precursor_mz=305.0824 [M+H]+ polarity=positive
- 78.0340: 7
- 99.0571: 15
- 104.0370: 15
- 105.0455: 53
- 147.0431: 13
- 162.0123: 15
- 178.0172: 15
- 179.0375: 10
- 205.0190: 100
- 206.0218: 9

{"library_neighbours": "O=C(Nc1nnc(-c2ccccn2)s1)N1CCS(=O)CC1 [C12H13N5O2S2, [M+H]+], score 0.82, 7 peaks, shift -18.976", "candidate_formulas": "C13H18Cl2N2O2 (+1.9 ppm), C12H12N6O2S (+2.9 ppm), C16H16O4S (-5.9 ppm), C9H13F5N4S (-9.8 ppm); 67 CHNOPSFCl formulas within 10 ppm", "formula": "C12H12N6O2S", "fragments": "205.0190 C8H5N4OS+, 179.0375 C7H7N4S+, 178.0172 C6H4N5S+, 162.0123 C7H4N3S+, 99.0571 C4H7N2O+", "smiles": "O=C1CN(C(=O)Nc2nnc(-c3ccccn3)s2)CCN1", "instrument": "Bruker timsTOF Pro 2", "collision_energy": "60 eV", "ccs": "135.0"}
